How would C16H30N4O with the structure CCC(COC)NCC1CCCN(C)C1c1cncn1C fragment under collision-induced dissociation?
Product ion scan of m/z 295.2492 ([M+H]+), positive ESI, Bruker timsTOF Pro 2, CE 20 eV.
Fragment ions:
{(295.2479,5) C16H31N4O+ / (192.1493,4) C11H18N3+ / (180.1499,100) C10H18N3+ / (116.1073,11) C6H14NO+ / (110.0969,4) C7H12N+ / (98.0968,9) C6H12N+}
